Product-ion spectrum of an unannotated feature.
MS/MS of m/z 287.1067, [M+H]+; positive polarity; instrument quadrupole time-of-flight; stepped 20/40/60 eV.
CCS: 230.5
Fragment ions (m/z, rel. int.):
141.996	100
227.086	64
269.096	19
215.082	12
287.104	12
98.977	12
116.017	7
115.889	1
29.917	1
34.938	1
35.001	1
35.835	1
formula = C12H18N2O4S
smiles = COc1cc(C(=O)N(CCC(=O)O)CC(C)C)sn1
